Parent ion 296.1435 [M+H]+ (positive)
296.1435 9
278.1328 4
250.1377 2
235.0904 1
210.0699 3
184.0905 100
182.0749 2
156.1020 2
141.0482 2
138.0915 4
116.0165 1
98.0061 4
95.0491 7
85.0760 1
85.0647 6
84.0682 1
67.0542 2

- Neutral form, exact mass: 295.1354
- Formula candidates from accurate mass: C14H21N3O2S (+2.6 ppm), C11H19F6NO (-2.9 ppm), C12H26NO3PS (-3.0 ppm); 13 CHNOPSFCl formulas within 5 ppm
- Anyone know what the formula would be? C14H21N3O2S
- Main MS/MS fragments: 184.0905 C8H14N3S+, 95.0491 C6H7O+, 85.0647 C5H9O+
- Which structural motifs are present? amide; alcohol; tertiary amine; piperazine; thiazole
- Predicted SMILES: c1nc(CN2CCN(C(=O)C3(O)CCCC3)CC2)cs1
- MS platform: Orbitrap ID-X
- Which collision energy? NCE 30
